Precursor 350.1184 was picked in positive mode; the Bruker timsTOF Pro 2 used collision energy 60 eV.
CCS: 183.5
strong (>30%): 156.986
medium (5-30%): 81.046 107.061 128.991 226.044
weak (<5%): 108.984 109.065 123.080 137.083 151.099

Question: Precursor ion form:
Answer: [M+H]+
Question: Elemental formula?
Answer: C16H17ClFN5O
Question: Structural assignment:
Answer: CNc1cc(N2CCN(C(=O)c3c(F)cccc3Cl)CC2)ncn1
